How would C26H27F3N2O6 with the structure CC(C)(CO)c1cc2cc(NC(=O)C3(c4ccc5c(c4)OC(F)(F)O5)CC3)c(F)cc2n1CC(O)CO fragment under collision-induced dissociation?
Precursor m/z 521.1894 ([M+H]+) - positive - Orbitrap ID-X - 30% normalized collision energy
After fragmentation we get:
503.179:13[C26H26F3N2O5+] 449.132:100[C22H20F3N2O5+] 291.114:21[C15H16FN2O3+] 224.096:8[C11H13FN2O2+] 223.088:6[C11H12FN2O2+] 217.077:5[C12H10FN2O+] 197.041:24[C10H7F2O2+] 131.049:5[C9H7O+]
